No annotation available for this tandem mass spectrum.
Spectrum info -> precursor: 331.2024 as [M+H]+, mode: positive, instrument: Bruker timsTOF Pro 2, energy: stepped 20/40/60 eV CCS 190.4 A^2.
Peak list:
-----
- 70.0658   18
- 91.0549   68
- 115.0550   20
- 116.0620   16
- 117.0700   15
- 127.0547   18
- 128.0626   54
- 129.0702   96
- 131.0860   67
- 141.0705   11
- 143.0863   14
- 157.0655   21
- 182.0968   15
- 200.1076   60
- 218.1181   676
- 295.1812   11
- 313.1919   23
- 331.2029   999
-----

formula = C19H26N2O3
smiles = O=C(CN1CCC(c2ccccc2C(=O)O)CC1)NCC1CCC1
